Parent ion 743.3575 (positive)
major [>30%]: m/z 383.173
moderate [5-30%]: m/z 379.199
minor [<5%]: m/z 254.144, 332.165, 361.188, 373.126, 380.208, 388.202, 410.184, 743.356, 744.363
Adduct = [2M+Na]+
Formula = C23H24N2O2
Groups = amide; lactam; benzene ring; pyrrolidine
Smiles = O=C1NCC(C(=O)N2CC(c3ccccc3)C3CCCC32)c2ccccc21
Instrument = Bruker timsTOF Pro 2
Collision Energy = 20/40/60 eV combined
Ccs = 274.0
